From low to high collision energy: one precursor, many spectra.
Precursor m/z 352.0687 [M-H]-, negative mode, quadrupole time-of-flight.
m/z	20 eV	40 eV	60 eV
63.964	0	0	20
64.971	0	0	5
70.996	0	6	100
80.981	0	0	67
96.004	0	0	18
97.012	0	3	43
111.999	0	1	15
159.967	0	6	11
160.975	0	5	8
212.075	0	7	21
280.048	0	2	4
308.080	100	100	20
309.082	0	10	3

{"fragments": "308.080 C15H18NO2S2-, 212.075 C10H14NO2S-, 159.967 C5H4O2S2-, 111.999 C5H4OS-, 97.012 C5H5S-, 96.004 C5H4S-, 80.981 C4HS-, 63.964 O2S-", "formula": "C16H19NO4S2", "smiles": "S(=O)(=O)(c1cc(C)c(C(=O)O)s1)N1CC2C3C=CC(CC3)C2C1"}
